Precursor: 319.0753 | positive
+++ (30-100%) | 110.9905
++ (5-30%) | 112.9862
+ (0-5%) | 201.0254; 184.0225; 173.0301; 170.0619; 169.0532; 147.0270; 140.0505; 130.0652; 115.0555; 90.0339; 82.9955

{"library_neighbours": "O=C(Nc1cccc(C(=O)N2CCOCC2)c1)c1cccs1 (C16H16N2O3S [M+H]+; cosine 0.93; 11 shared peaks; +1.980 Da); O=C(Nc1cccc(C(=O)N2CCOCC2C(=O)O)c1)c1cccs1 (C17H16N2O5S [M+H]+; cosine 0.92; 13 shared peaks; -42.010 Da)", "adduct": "[M+H]+", "formula": "C15H14N2O4S", "fragments": "110.9905 C5H3OS+", "groups": "ester, amide, methoxy, benzene ring, thiophene", "smiles": "COC(=O)CNC(=O)c1cccc(NC(=O)c2cccs2)c1", "instrument": "Bruker timsTOF Pro 2", "collision_energy": "60 eV", "ccs": "177.4"}
